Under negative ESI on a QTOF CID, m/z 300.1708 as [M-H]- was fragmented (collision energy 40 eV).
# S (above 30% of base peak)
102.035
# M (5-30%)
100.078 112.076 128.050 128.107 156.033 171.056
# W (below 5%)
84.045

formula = C17H23N3O2
smiles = O=C(NC(C)c1cccc(C#N)c1)N1CCCC(C)(O)CC1
name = N-[1-(3-cyanophenyl)ethyl]-4-hydroxy-4-methylazepane-1-carboxamide
